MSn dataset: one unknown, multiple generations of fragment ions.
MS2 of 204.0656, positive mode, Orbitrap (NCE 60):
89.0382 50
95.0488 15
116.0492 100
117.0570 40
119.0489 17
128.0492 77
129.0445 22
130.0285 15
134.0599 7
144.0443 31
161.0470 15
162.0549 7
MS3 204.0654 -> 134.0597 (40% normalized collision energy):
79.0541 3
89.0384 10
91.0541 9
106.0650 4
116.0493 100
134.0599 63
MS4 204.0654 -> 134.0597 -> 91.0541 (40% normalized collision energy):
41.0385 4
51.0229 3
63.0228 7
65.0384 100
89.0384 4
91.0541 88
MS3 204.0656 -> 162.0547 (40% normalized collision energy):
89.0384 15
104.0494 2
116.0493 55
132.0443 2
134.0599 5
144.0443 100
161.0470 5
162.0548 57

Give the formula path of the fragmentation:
C11H10NO3+ -(C2H2O)-> C9H8NO2+
Adduct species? [M+H]+
Molecular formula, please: C11H9NO3
Structural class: Quinolines and derivatives
What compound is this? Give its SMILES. COc1cc(C(=O)O)c2ccccc2n1
